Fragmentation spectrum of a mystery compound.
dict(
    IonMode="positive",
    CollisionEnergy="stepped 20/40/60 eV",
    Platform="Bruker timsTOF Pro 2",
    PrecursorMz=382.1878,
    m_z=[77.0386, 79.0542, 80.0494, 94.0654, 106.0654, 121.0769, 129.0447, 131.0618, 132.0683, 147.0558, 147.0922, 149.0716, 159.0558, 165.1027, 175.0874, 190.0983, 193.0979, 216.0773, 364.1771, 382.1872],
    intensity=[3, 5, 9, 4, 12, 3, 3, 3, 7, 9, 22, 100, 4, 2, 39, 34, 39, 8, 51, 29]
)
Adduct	[M+H]+
Neutral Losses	H2O (water) to 364.1771
Formula	C20H23N5O3
Smiles	CC1Cc2c(nn(C)c2C(=O)N(C)Cc2nc3ccccc3c(=O)[nH]2)C(C)O1
